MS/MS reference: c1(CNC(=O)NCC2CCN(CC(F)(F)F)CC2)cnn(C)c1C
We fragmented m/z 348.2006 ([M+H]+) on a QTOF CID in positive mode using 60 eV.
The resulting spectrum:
+++, > 30 % | 97.0765 [C5H9N2+]; 109.0767
++, 5–30 % | 126.0534 [C4H7F3N+]; 180.1008 [C8H13F3N+]
+, ≤ 5 % | 112.0381 [C3H5F3N+]; 138.0534 [C5H7F3N+]
CCS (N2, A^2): 173.9
